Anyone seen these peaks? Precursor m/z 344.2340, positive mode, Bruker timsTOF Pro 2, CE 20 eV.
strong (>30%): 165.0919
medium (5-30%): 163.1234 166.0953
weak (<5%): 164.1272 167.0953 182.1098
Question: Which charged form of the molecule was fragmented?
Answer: [M+H]+
Question: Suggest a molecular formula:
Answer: C20H29N3O2
Question: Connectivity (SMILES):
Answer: COc1ccc(CNC2CCCc3cnn(C(C)C)c32)c(C)c1OC
